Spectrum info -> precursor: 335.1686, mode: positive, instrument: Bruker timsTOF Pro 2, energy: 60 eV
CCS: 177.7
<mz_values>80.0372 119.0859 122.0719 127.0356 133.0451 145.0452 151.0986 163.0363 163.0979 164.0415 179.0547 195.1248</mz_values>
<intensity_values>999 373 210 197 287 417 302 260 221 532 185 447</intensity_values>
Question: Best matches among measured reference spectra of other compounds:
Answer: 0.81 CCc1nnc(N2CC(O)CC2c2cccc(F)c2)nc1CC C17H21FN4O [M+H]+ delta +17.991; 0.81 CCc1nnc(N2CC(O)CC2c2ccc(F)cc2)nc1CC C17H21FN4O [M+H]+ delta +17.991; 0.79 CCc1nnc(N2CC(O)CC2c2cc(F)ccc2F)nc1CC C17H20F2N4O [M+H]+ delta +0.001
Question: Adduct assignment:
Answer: [M+H]+
Question: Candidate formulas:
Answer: C14H21F3N4O2 (-1.0 ppm), C17H20F2N4O (+2.4 ppm), C18H29Cl2F (-5.1 ppm), C13H26ClF3N2O2 (-6.5 ppm); 38 CHNOPSFCl formulas within 10 ppm
Question: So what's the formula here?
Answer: C17H20F2N4O
Question: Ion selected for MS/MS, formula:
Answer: C17H21F2N4O+
Question: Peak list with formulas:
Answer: 195.1248 C9H15N4O+, 163.0979 C8H11N4+, 163.0363 C10H5F2+, 145.0452 C10H6F+, 133.0451 C9H6F+
Question: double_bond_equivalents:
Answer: 9
Question: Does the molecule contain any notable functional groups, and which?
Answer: alcohol, benzene ring, pyrrolidine, aryl fluoride
Question: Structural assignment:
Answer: CCc1nnc(N2CC(O)CC2c2ccc(F)c(F)c2)nc1CC
